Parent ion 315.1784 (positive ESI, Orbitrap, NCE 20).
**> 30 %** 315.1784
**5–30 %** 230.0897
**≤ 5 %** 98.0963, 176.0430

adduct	[M+H]+
candidate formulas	C9H23FN6O5 (-0.9 ppm), C15H21F3N4 (-2.3 ppm), C12H22N6O4 (+2.8 ppm); 12 CHNOPSFCl formulas within 5 ppm
formula	C15H21F3N4
neutral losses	C5H11N (piperidine) to 230.0897
rdbe	6
smiles	FC(F)(F)c1ccnc(N2CCC(N3CCCCC3)CC2)n1
name	1'-[4-(trifluoromethyl)pyrimidin-2-yl]-1,4'-bipiperidine
